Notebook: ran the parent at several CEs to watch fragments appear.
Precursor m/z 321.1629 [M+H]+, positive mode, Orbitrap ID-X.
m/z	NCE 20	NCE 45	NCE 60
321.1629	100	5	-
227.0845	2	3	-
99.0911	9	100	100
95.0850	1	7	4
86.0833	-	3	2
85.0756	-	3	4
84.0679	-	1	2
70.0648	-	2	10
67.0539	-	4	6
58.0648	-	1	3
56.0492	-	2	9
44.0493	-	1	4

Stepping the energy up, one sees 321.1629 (C17H25N2O2S+) lose its lead to 99.0911 (C5H11N2+).
Fragments: 99.0911 C5H11N2+; 70.0648 C4H8N+
Formula: C17H24N2O2S
Name: 1-(cyclohex-3-en-1-ylmethyl)-4-(phenylsulfonyl)piperazine
Smiles: C1(CN2CCN(S(=O)(=O)c3ccccc3)CC2)CC=CCC1
